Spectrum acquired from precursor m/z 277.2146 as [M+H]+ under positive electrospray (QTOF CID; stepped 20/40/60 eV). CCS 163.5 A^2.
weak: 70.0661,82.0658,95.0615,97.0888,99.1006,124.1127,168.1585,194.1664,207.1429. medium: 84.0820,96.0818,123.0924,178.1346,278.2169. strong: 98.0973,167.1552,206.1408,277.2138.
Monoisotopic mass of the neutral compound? 276.2062. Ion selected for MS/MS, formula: C14H25N6+. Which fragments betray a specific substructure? 84.0820 = tetrahydropyridinium (piperidine type); 70.0661 = pyrrolinium (proline/pyrrolidine immonium). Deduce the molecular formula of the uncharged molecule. C14H24N6. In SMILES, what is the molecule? C1CC(N2CCCC2)CN(Cc2nnnn2C2CC2)C1.
